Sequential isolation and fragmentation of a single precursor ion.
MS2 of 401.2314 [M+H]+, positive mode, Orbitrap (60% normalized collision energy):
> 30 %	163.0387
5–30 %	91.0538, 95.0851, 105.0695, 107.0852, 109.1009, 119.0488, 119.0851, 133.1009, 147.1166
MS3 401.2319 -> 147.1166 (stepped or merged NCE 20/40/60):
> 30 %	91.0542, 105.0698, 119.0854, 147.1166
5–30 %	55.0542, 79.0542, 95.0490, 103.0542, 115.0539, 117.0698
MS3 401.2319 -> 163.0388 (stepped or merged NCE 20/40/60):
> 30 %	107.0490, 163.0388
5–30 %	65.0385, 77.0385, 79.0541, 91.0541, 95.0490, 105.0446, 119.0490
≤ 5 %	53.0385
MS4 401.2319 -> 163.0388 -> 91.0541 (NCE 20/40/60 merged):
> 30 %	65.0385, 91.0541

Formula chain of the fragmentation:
C24H33O5+ -(C13H18O5)-> C11H15+
C24H33O5+ -(C15H26O2)-> C9H7O3+ -(C2O3)-> C7H7+
Q: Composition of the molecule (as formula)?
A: C24H32O5
Q: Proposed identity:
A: 7-[(2,6-dihydroxy-2,5,5,8a-tetramethyl-3,4,4a,6,7,8-hexahydro-1H-naphthalen-1-yl)methoxy]chromen-2-one
Q: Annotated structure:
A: CC1(O)CCC2C(C)(C)C(O)CCC2(C)C1COc1ccc2ccc(=O)oc2c1
